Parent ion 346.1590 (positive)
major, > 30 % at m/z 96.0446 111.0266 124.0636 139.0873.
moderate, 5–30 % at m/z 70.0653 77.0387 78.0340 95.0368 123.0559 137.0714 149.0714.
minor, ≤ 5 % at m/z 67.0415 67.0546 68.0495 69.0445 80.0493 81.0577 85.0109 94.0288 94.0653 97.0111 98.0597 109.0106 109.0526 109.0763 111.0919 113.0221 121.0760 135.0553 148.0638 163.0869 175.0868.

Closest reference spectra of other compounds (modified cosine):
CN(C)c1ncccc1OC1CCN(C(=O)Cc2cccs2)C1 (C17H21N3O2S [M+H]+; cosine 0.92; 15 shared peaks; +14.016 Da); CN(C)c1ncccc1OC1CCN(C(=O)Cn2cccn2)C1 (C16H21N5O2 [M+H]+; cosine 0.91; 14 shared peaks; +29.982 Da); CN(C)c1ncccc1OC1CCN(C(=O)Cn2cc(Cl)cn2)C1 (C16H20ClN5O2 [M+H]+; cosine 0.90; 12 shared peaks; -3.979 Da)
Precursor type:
[M+H]+
What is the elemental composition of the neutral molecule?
C18H23N3O2S
Interpreted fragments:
139.0873 C7H11N2O+, 124.0636 C6H8N2O+, 111.0266 C6H7S+, 96.0446 C5H6NO+, 95.0368 C5H5NO+
Note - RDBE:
9
Please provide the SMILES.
CC(C(=O)N1CCC(Oc2cccnc2N(C)C)C1)c1cccs1
Instrument:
Bruker timsTOF Pro 2
Collision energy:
60 eV
Collision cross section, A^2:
173.3
